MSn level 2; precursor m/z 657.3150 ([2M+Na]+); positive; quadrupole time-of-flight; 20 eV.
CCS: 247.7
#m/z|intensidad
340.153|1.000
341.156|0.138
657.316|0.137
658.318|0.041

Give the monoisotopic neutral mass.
317.1627
Identify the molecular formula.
C18H23NO4
Which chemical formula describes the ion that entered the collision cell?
C36H46N2NaO8+
